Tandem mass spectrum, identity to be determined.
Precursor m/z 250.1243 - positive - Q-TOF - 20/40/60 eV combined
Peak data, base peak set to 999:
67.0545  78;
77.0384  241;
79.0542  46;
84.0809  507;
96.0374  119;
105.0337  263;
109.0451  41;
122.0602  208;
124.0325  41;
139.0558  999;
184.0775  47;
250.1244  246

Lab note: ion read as [M+H-CH3OH]+, so M = 250.1243 + 31.0189 = 281.1432 Da.
16 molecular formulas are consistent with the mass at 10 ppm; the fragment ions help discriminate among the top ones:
C8H20FN7OS -0.6 ppm, 100%
C15H20FNO3 +1.8 ppm, 100%
C18H19NO2 +5.9 ppm, 94%
Fragment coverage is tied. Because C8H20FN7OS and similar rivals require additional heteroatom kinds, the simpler C15H20FNO3 is chosen (+1.8 ppm; RDBE 6).
Sub-formulas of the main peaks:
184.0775 C9H11FNO2+, loss of C5H6
139.0558 C8H8FO+, loss of C6H9NO
122.0602 C7H8NO+, loss of C7H9FO
105.0337 C7H5O+, loss of C7H12FNO
96.0374 C6H5F+, loss of C8H12NO2
84.0809 C5H10N+, loss of C9H7FO2
79.0542 C6H7+, loss of C8H10FNO2
77.0384 C6H5+, loss of C8H12FNO2; phenyl
67.0545 C5H7+, loss of C9H10FNO2
Rough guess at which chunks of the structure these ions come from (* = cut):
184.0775 *NC(=O)Cc1ccc(OC)c(F)c1
139.0558 *Cc1ccc(OC)c(F)c1
122.0602 *CC(=O)NC1CCC1C*
105.0337 *c1ccc(OC)c(*)c1
It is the C15H20FNO3 compound drawn as c1cc(CC(=O)NC2CCC2COC)cc(F)c1OC.
